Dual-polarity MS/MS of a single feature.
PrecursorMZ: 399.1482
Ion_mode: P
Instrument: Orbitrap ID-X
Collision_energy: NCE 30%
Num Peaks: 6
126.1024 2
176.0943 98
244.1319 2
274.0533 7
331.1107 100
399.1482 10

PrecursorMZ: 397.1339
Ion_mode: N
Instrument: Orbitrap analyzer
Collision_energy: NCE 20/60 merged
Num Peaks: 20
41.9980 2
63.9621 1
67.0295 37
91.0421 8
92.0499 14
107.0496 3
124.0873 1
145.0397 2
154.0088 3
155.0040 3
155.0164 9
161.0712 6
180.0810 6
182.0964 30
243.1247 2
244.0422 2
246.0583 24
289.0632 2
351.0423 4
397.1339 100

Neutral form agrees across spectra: 398.1409 from 399.1482 as [M+H]+; 398.1412 from 397.1339 as [M-H]-.
formula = C20H22N4O3S
fragments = from the [M-H]- precursor, 246.0583 C13H12NO2S-; 107.0496 C7H7O-; 92.0499 C6H6N-; 91.0421 C6H5N-; 67.0295 C3H3N2-
smiles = O=S(=O)(Nc1ccccc1C(=O)NCCCn1ccnc1)c1ccc(C)cc1
